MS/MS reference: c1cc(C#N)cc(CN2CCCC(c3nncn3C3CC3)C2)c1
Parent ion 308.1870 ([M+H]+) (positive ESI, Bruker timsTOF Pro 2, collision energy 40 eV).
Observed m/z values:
{"mz": [308.1875,164.1185,162.1032,159.0924,136.0872,116.0499],
 "intensity": [11.0,25.7,10.5,49.3,15.3,100.0],
 "ion": ["C18H22N5+","C9H14N3+","C9H12N3+","C10H11N2+","C7H10N3+","C8H6N+"]}
CCS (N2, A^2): 177.5
